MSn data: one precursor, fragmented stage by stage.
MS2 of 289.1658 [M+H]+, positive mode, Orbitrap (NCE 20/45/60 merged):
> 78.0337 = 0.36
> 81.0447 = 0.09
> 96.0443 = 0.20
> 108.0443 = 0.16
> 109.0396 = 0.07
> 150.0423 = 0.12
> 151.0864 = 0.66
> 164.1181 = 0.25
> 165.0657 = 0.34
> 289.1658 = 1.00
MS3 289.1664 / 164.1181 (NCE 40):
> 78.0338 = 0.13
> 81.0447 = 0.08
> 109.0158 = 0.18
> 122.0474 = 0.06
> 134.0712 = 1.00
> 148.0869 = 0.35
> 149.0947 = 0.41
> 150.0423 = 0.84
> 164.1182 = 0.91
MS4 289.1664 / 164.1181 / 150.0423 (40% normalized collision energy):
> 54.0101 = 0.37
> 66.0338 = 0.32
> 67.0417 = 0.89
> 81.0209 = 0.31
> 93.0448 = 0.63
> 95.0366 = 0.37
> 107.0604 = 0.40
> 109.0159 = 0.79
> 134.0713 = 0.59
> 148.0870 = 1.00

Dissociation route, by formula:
C15H21N4O2+, minus C6H7NO2 gives C9H14N3+
formula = C15H20N4O2
smiles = COc1cccnc1N(C)C(=O)c1cc(C(C)C)nn1C
